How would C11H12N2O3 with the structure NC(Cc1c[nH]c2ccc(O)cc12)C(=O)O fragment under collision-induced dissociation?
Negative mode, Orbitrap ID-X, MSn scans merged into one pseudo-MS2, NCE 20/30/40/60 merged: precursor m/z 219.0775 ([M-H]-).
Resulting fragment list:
strong (>30%): 132.0452 [C8H6NO-] 144.0450 [C9H6NO-] 219.0769 [C11H11N2O3-]
medium (5-30%): 74.0242 [C2H4NO2-] 104.0503 [C7H6N-] 131.0373 [C8H5NO-] 157.0528 [C10H7NO-] 158.0607 [C10H8NO-] 175.0870 [C10H11N2O-]
weak (<5%): 90.0346 116.0503 [C8H6N-] 118.0296
